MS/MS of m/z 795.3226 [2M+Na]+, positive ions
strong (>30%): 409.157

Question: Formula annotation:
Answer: C21H26N2O3S
Question: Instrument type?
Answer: Bruker timsTOF Pro 2
Question: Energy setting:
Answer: 40 eV
Question: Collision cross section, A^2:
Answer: 290.2
